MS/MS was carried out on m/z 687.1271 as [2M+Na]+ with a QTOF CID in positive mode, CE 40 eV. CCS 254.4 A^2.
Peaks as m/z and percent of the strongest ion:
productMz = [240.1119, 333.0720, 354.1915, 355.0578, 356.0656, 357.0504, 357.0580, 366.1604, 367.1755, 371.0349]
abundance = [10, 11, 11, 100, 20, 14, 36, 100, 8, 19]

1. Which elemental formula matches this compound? C15H13ClN4O3
2. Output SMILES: C(C)Oc1cc(C(=O)Nc2cnn(-c3ccccc3Cl)c2)on1
